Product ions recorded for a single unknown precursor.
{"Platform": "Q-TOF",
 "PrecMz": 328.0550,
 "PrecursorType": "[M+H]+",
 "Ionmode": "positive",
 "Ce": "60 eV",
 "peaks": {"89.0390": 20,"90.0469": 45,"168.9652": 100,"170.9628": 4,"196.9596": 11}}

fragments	168.9652 C7H6Br+; 90.0469 C7H6+; 89.0390 C7H5+
formula	C14H18BrNO3
rdbe	6
smiles	COC1CC(CO)N(C(=O)c2cccc(Br)c2C)C1
